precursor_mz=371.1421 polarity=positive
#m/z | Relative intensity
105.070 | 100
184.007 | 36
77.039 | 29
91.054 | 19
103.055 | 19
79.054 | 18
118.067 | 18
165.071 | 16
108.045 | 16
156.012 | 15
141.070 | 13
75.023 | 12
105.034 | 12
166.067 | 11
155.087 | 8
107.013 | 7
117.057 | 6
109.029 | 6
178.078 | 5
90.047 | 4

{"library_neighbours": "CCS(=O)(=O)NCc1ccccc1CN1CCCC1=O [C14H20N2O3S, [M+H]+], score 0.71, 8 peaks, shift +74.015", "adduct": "[M+H-CH3OH]+", "formula": "C21H26N2O4S", "fragments": "184.007 C7H6NO3S+; 156.012 C6H6NO2S+; 118.067 C8H8N+; 105.070 C8H9+; 103.055 C8H7+; 91.054 C7H7+; 79.054 C6H7+; 77.039 C6H5+", "groups": "amide, methoxy, sulfonamide, benzene ring", "smiles": "COCc1cccc(CNC(=O)c2cccc(S(=O)(=O)NC3CCCC3)c2)c1", "instrument": "Bruker timsTOF Pro 2", "collision_energy": "60 eV", "ccs": "200.7"}
